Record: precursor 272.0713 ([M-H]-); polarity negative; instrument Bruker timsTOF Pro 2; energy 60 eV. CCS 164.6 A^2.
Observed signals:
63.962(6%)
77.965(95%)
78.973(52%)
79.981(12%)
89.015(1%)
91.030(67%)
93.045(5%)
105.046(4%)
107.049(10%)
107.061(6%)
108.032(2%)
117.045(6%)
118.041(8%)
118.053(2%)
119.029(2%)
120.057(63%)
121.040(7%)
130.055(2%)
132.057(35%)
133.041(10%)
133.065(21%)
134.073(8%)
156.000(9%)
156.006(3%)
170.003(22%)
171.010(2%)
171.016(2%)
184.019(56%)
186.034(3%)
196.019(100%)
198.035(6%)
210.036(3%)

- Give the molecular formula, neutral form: C10H15N3O4S
- Resolved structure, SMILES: CN(c1ccc(S(N)(=O)=O)cn1)C1COCC1O
- Proper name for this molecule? 6-{[(3R,4S)-4-hydroxyoxolan-3-yl](methyl)amino}pyridine-3-sulfonamide
